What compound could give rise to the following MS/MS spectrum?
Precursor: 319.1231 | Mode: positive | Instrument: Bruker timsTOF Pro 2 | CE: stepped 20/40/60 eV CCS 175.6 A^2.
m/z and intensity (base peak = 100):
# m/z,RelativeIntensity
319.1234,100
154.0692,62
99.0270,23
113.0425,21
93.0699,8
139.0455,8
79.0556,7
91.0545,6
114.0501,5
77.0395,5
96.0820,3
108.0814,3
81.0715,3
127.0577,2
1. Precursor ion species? [M+H]+
2. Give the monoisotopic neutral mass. 318.1150
3. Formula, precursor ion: C15H19N4O2S+
4. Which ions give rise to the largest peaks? 154.0692 C8H12NS+; 139.0455 C7H9NS+
5. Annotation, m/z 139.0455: C7H9NS+
6. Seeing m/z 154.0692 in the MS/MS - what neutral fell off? C7H7N3O2
7. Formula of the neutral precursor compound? C15H18N4O2S
8. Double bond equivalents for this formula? 9
9. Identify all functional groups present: nitrile; thiazole; pyrimidine
10. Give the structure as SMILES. CCn1cc(C#N)c(=O)n(Cc2nc(C(C)(C)C)cs2)c1=O
